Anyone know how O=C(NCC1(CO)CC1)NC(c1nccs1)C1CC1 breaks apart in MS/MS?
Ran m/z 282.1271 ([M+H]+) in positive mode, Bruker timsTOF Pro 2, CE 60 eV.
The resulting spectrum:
78.0340 34 C5H4N+
94.0656 36 C6H8N+
96.0033 39 C5H4S+
98.0066 222 C4H4NS+
104.0500 25
105.0577 64
111.0269 33
123.0141 999 C6H5NS+
136.0221 489 C7H6NS+
138.0381 331 C7H8NS+
